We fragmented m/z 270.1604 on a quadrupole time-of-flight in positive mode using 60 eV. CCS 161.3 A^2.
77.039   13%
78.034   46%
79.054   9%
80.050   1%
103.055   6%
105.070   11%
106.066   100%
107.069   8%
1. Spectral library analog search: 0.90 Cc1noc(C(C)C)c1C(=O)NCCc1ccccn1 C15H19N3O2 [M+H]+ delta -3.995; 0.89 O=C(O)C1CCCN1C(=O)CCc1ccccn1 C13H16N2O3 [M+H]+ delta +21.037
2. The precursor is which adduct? [M+H]+
3. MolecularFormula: C16H19N3O
4. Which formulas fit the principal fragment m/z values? 106.066 C7H8N+, 105.070 C8H9+, 79.054 C6H7+, 78.034 C5H4N+, 77.039 C6H5+
5. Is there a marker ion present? 77.039 = phenyl
6. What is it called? 1-(1-phenylethyl)-3-[1-(pyridin-2-yl)ethyl]urea
7. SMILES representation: CC(NC(=O)NC(C)c1ccccn1)c1ccccc1
